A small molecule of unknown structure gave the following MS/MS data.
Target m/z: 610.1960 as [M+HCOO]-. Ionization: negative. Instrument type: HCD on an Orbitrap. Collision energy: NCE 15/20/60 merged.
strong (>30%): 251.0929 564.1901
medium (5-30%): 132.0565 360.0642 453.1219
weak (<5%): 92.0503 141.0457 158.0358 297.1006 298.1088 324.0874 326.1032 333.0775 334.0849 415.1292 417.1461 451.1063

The [M+HCOO]- assignment implies a neutral mass of 610.1960 - 44.9982 = 565.1978 Da.
256 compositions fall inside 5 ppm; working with C31H28ClN7O2 (-2.7 ppm; RDBE 21).
Diagnostic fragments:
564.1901 C31H27ClN7O2-, loss of formic acid from the adduct (CH2O2)
453.1219 C25H18ClN6O-, loss of C7H11NO3
Parts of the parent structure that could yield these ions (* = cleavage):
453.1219 *Nc1ccc(C(=O)Nc2cccc(Nc3ncc(Cl)c(-c4c[nH]c5ccccc45)n3)c2)cc1
Our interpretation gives THZ1 (C31H28ClN7O2): CN(C)CC=CC(=O)Nc1ccc(C(=O)Nc2cccc(Nc3ncc(Cl)c(-c4c[nH]c5ccccc45)n3)c2)cc1
